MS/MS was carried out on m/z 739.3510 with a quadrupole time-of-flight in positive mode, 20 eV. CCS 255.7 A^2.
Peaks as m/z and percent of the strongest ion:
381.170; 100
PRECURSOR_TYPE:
[2M+Na]+
Neutral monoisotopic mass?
358.1805
Formula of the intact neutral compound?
C19H23FN4O2
